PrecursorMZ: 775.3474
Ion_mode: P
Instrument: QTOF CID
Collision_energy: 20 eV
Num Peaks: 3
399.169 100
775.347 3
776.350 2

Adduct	[2M+Na]+
Formula	C23H24N2O3
Fragments	399.169 C23H24N2NaO3+
